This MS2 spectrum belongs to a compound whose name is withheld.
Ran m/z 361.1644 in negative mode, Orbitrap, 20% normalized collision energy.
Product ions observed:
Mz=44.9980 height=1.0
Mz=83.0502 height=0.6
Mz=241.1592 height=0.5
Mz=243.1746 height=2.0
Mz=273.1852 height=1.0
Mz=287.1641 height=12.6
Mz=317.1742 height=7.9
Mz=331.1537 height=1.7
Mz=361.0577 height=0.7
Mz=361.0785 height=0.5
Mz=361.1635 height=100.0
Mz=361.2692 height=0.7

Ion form [M-H]-; neutral M computed as 361.1644 + 1.0073 = 362.1717.
Filtering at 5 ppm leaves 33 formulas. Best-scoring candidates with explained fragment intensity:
C12H29F2N4O2PS 0.0 ppm, 100%
C10H24F2N6O6 -2.4 ppm, 100%
C20H26O6 -3.5 ppm, 100%
C11H28FN4O6P -3.8 ppm, 100%
Rather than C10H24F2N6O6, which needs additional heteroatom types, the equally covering C20H26O6 is selected (-3.5 ppm, RDBE 8).
Fragment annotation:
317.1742 C19H25O4-, loss of carbon dioxide (CO2)
287.1641 C18H23O3-, loss of C2H2O3
Match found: C20H26O6 / CC1CCC23COC(=O)C2=CC(O)CC3C1(C)CCC1=CC(=O)OC1O
What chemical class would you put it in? Terpene lactones
